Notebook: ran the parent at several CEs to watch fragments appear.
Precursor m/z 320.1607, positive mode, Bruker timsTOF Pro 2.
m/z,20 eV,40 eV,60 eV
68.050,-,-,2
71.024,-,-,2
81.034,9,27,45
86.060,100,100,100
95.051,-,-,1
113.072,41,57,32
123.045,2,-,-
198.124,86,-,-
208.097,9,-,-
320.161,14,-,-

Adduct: [M+H]+
Fragments: 198.124 C9H16N3O2+, 113.072 C5H9N2O+, 86.060 C4H8NO+, 81.034 C5H5O+
Formula: C16H21N3O4
Smiles: CC(C)c1nnc(C2COCCN2C(=O)CCc2ccco2)o1
